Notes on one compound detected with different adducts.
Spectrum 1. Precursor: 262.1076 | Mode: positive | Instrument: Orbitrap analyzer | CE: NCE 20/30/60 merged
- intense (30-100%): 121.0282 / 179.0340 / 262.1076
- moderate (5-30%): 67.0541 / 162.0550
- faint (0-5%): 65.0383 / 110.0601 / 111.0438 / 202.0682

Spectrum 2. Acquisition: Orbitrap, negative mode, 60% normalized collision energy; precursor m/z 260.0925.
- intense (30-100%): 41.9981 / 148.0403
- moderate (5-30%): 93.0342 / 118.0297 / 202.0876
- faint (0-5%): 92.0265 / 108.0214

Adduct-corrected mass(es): 261.1003 from 262.1076 as [M+H]+; 261.0998 from 260.0925 as [M-H]-.
Formula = C14H15NO4
Fragments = from the [M+H]+ precursor, 179.0340 C9H7O4+; 162.0550 C9H8NO2+; 121.0282 C7H5O2+; 110.0601 C6H8NO+; 67.0541 C5H7+
Smiles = O=C(O)COc1ccc(C(=O)N2CC=CCC2)cc1
